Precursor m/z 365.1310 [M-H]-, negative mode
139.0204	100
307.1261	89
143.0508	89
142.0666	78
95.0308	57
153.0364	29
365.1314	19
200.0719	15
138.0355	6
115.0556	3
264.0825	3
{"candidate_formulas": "C21H19FN2O3 (+0.8 ppm), C15H20FN6O2P (+3.7 ppm), C12H25ClF2N2O6 (+3.7 ppm), C14H24FN2O6P (+7.3 ppm); 98 CHNOPSFCl formulas within 10 ppm", "formula": "C21H19FN2O3", "precursor_ion": "C21H18FN2O3-", "fragments": "200.0719 C12H10NO2-, 143.0508 C10H7O-, 115.0556 C9H7-, 95.0308 C6H4F-", "smiles": "C(CNC(=O)COc1ccc2ccccc2c1)NC(=O)c1ccc(F)cc1", "instrument": "Bruker timsTOF Pro 2", "collision_energy": "20/40/60 eV combined", "ccs": "178.3"}
